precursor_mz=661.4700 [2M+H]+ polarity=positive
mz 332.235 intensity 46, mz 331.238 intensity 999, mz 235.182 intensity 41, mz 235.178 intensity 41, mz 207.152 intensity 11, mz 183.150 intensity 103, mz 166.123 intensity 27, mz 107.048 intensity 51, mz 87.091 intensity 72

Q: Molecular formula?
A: C20H30N2O2
Q: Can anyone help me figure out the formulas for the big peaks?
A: 331.238 C20H31N2O2+, 183.150 C10H19N2O+, 87.091 C4H11N2+
Q: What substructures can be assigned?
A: amide; phenol; secondary amine; benzene ring; pyrrolidine
Q: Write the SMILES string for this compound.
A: CC(CCc1ccc(O)cc1)NC1CCN(C(=O)C2CCCC2)C1
Q: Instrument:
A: Bruker timsTOF Pro 2
Q: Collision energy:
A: 20/40/60 eV combined
Q: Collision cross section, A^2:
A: 252.0
